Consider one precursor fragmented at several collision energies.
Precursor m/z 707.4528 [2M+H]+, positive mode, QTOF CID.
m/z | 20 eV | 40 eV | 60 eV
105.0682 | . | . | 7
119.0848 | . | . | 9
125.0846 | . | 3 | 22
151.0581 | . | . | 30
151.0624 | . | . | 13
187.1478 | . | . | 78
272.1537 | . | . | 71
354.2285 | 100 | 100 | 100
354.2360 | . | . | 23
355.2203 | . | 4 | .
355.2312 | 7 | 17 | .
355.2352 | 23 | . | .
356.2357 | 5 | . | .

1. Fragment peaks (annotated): 354.2285 C20H28N5O+, 187.1478 C14H19+, 151.0624 C6H7N4O+
2. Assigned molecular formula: C20H27N5O
3. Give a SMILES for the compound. O=C(NCCc1ccc(C2CCCCC2)cc1)N1CCn2ncnc2C1
